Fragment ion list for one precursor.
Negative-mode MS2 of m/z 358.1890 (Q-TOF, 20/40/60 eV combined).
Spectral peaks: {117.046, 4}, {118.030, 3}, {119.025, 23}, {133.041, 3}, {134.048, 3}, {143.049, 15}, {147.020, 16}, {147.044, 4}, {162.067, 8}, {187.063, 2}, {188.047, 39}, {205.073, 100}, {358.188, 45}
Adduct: [M-H]-
Neutral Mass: 359.1957
Precursor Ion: C18H24N5O3-
Fragments: 205.073 C9H9N4O2-, 188.047 C9H6N3O2-, 162.067 C8H8N3O-, 119.025 C6H3N2O-, 117.046 C7H5N2-
Formula: C18H25N5O3
Rdbe: 9
Groups: amide, nitrile, urea
Smiles: n1(CC(=O)NC(=O)NC2CCCC(C)C2C)nc(C)c(C)c(C#N)c1=O
